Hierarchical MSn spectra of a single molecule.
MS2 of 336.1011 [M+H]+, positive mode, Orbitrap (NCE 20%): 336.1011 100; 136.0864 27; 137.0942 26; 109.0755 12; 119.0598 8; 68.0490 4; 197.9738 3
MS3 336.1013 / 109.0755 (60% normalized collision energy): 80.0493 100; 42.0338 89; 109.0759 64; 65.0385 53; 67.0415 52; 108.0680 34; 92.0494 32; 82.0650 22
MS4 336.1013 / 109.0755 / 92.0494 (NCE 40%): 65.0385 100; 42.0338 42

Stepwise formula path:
C15H18N3O4S+, minus C9H9NO4S gives C6H9N2+, minus H3N gives C6H6N+
What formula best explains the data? C15H17N3O4S. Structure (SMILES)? Cn1cc(NS(=O)(=O)c2ccc(CC(=O)O)cc2)c(C2CC2)n1.
